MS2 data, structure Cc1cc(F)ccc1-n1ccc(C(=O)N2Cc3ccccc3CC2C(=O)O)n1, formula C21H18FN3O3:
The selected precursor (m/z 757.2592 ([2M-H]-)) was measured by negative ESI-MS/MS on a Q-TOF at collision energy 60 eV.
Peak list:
Tall: [175.0673,334.1357,378.1255]
Medium: [134.0411,148.0569]
Short: [158.0608]
